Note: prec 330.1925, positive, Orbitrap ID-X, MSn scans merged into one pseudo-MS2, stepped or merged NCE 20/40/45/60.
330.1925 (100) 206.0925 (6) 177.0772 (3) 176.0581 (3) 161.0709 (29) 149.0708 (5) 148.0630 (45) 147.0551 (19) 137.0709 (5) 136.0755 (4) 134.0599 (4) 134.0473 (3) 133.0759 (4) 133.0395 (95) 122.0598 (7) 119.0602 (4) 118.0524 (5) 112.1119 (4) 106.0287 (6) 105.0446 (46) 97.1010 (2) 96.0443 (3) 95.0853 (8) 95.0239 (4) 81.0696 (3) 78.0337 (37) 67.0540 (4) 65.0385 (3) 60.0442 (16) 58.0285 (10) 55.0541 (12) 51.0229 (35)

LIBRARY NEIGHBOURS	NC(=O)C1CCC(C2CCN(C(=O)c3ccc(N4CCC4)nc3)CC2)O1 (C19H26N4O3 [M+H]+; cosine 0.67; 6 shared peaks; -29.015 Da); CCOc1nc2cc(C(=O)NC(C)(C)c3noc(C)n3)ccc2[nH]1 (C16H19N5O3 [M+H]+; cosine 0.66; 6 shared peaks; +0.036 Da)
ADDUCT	[M+H]+
FORMULA	C17H23N5O2
PRECURSOR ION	C17H24N5O2+
FRAGMENTS	78.0337 C5H4N+; 60.0442 C2H6NO+; 58.0285 C2H4NO+; 55.0541 C4H7+; 51.0229 C4H3+
SMILES	COc1ccc(-c2cn(CC(=O)NC3CCCCCC3)nn2)cn1
